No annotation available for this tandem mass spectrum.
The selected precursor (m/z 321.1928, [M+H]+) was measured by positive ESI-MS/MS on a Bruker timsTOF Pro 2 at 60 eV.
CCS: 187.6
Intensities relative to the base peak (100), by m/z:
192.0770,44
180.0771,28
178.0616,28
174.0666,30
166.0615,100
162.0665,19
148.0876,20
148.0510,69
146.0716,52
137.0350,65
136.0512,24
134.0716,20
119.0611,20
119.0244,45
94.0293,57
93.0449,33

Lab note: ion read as [M+H]+, so M = 321.1928 - 1.0073 = 320.1855 Da.
How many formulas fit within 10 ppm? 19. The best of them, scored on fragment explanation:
C9H24N10OS 0.0 ppm, 44%
C16H24N4O3 +2.1 ppm, 100%
C11H25ClN8O +4.8 ppm, 41%
C14H23F3N4O +9.8 ppm, 44%
C16H24N4O3 was retained as the molecular formula: +2.1 ppm, RDBE 7, best fragment agreement.
Major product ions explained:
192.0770 C9H10N3O2+, loss of C7H15NO
166.0615 C7H8N3O2+, loss of C9H17NO
148.0510 C7H6N3O+, loss of C9H19NO2
146.0716 C8H8N3+, loss of C8H17NO3
137.0350 C6H5N2O2+, loss of C10H20N2O
119.0244 C6H3N2O+, loss of C10H22N2O2
93.0449 C5H5N2+, loss of C11H20N2O3
Parts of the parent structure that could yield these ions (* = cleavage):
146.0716 *c1cnc(N2CC(*)C2)nc1C
137.0350 *OC(=O)c1cnc(*)nc1C
119.0244 *C(=O)c1cnc(*)nc1C
93.0449 *c1ncc(*)c(C)n1
Correct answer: CCOC(=O)c1cnc(N2CC(NC3CCOCC3)C2)nc1C with formula C16H24N4O3
